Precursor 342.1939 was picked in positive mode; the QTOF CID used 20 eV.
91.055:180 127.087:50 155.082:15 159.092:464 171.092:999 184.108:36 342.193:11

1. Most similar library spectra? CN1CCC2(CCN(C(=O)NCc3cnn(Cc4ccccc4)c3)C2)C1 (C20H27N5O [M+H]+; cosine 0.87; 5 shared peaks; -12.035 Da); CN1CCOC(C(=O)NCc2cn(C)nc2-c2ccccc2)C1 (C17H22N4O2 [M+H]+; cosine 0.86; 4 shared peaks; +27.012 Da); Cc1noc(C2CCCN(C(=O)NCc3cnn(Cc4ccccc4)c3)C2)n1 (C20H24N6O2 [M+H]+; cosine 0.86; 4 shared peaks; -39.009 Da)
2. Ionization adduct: [M+H]+
3. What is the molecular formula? C18H23N5O2
4. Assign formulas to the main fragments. 184.108 C8H14N3O2+; 171.092 C11H11N2+; 159.092 C10H11N2+; 127.087 C6H11N2O+; 91.055 C7H7+
5. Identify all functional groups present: lactam, urea, benzene ring, piperazine, imidazole
6. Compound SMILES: CC1CN(C(=O)NCc2ccc(Cn3ccnc3)cc2)CC(=O)N1C
